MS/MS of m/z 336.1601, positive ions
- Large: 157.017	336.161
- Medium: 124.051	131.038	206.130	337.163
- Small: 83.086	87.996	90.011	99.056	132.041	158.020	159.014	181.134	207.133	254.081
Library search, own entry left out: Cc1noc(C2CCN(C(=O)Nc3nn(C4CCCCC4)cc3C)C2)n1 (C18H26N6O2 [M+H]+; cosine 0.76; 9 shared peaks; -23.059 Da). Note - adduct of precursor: [M+H]+. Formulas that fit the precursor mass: C15H27Cl2N3O (-0.9 ppm), C19H23F2NS (+2.7 ppm), C16H22ClN5O (+4.6 ppm), C16H30ClNS2 (+6.0 ppm); 42 CHNOPSFCl formulas within 10 ppm. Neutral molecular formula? C16H22ClN5O. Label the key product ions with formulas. 254.081 C10H13ClN5O+; 206.130 C11H16N3O+; 157.017 C6H6ClN2O+; 131.038 C5H8ClN2+; 124.051 C5H6N3O+. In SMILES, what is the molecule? Cc1c(Cl)c(C(=O)Nc2cc(C3CCCCC3)nn2C)nn1C. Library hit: 4-chloro-N-(3-cyclohexyl-1-methyl-1H-pyrazol-5-yl)-1,5-dimethyl-1H-pyrazole-3-carboxamide. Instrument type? Bruker timsTOF Pro 2. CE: stepped 20/40/60 eV.
